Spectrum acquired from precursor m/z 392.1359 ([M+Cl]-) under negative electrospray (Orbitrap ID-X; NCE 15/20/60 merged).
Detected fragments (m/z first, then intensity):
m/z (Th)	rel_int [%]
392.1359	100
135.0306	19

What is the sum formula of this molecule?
C17H22F3N3O2
Report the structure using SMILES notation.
O=C(NCC1CCN(CC(F)(F)F)C1)NC1c2ccccc2CC1O
